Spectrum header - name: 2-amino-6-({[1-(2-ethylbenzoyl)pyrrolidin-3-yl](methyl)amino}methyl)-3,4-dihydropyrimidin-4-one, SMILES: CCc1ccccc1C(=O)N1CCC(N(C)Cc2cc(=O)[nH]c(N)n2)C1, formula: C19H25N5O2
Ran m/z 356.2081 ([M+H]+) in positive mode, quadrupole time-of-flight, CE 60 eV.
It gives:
	77.039[299] = C6H5+
	79.055[333] = C6H7+
	91.055[140] = C7H7+
	96.045[42] = C5H6NO+
	103.055[323] = C8H7+
	105.070[999] = C8H9+
	115.055[211] = C9H7+
	133.065[665] = C9H9O+
CCS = 181.8
